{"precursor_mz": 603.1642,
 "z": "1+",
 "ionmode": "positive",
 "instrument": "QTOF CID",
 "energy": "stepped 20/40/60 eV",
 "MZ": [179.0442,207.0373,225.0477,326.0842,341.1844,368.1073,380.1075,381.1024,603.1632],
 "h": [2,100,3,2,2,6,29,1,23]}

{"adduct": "[2M+H]+", "formula": "C14H9F2N5O", "precursor_ion": "C28H19F4N10O2+"}
